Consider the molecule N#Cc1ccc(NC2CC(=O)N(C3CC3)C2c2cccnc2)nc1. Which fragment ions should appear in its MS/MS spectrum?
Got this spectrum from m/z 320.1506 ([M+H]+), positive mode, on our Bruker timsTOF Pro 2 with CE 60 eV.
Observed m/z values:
117.057 ... 100; 91.054 ... 66; 118.065 ... 58; 103.029 ... 45; 145.076 ... 45; 144.067 ... 37; 157.077 ... 17; 92.050 ... 17; 130.065 ... 16; 80.049 ... 13
Ion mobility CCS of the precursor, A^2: 186.4
